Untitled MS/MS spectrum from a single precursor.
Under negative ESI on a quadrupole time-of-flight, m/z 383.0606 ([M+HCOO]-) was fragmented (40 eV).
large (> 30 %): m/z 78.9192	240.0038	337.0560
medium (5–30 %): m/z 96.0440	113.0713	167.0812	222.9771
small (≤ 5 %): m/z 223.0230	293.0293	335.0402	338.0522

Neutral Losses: CH2O2 (formic acid from the adduct) to 337.0560
Formula: C15H19BrN2O2
Smiles: Cc1cc(CCC(=O)NC2CCC(=O)NC2)ccc1Br
